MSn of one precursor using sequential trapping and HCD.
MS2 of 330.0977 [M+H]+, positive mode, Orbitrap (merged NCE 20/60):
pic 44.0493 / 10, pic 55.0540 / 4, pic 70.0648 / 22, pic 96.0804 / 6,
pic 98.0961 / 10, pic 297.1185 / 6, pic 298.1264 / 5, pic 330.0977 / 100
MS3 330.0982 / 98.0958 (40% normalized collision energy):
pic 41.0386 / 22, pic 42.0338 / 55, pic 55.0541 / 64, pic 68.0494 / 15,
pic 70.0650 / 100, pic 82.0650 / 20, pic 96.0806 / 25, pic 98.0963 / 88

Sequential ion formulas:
C18H20NOS2+, minus C12H8OS2 gives C6H12N+
Formula:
C18H19NOS2
Canonical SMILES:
CN1CCC(c2ccc3c(c2)CSc2sccc2C3=O)CC1
